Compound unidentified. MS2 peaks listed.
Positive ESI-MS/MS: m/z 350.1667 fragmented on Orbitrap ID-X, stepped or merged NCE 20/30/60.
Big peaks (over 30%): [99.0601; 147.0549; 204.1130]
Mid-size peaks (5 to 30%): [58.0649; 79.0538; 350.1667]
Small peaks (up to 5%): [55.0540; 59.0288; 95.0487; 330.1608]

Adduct [M+H]+ -> M = 350.1667 - 1.0073 = 349.1594 Da
Formula: C18H21F2N3O2, -2.2 ppm, RDBE 9 (one of 27 candidates at 5 ppm).
Main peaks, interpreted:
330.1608 C18H21FN3O2+, loss of hydrogen fluoride (FH)
204.1130 C11H14N3O+, loss of C7H8F2O
147.0549 C8H7N2O+, loss of C10H15F2NO
99.0601 C6H8F+, loss of C12H14FN3O2
79.0538 C6H7+, loss of C12H15F2N3O2
58.0649 C3H8N+, loss of C15H14F2N2O2
Note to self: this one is CCN(Cc1nc2ccccc2c(=O)[nH]1)C(=O)C1CCC(F)(F)CC1, C18H21F2N3O2.
